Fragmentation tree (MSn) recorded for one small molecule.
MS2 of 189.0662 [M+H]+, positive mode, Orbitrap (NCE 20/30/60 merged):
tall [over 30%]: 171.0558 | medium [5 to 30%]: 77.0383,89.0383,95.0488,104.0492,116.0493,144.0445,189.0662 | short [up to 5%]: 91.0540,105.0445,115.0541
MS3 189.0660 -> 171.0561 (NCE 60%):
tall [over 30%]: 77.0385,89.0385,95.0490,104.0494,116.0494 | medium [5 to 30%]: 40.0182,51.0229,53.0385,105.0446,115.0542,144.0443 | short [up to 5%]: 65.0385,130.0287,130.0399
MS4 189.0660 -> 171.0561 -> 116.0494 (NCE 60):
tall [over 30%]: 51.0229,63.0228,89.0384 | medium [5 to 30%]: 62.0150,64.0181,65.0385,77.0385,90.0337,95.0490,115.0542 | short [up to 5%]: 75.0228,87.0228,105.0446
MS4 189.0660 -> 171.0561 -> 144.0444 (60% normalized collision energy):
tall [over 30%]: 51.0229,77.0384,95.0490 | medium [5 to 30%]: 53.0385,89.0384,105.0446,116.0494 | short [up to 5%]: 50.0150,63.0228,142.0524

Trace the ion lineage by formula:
C10H9N2O2+ -(H2O)-> C10H7N2O+ -(C2HNO)-> C8H6N+
C10H9N2O2+ -(H2O)-> C10H7N2O+ -(CHN)-> C9H6NO+
Q: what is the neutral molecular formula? C10H8N2O2. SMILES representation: OC(=O)c1cn[nH]c1-c1ccccc1.
